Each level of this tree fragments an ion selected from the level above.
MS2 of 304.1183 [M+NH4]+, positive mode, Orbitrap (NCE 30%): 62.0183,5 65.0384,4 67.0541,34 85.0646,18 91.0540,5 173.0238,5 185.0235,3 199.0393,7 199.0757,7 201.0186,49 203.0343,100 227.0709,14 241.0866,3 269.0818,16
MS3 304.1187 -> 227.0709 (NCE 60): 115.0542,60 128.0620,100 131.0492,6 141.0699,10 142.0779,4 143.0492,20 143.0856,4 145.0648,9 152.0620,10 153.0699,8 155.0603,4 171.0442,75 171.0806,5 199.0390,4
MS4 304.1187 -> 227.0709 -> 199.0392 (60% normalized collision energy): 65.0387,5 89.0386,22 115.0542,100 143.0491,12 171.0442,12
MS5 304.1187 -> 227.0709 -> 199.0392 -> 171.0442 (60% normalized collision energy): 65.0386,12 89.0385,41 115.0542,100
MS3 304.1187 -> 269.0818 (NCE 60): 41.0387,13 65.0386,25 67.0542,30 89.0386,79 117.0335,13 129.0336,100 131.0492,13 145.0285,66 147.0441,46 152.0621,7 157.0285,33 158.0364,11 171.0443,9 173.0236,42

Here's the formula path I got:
C16H18NO5+ -(C2H7NO2)-> C14H11O3+ -(C2H4)-> C12H7O3+ -(CO)-> C11H7O2+
C16H18NO5+ -(H5NO)-> C16H13O4+
{"formula": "C16H14O5", "class": "Furanocoumarins", "np_class": "Shikimates and Phenylpropanoids / Coumarins / Furocoumarins", "smiles": "c12ccc(=O)oc1c(OCC1OC1(C)C)c1occc1c2", "name": "Heraclenin", "main_family": "Apiaceae"}
